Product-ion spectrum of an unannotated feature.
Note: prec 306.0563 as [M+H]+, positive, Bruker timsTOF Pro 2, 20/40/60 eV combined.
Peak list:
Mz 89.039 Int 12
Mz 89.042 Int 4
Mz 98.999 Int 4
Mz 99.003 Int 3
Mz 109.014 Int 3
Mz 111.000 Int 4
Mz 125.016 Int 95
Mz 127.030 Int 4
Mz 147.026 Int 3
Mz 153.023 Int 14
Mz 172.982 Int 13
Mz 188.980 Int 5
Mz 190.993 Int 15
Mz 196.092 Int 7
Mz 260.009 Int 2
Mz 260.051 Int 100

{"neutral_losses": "CH2O2 (formic acid (or H2O + CO)) to 260.051", "diagnostic_ions": "125.016 = chlorobenzyl", "formula": "C12H16ClNO4S", "groups": "carboxylic acid; sulfonamide; benzene ring; aryl chloride", "smiles": "c1(S(=O)(=O)NC(C(=O)O)C(C)C)cc(C)ccc1Cl"}
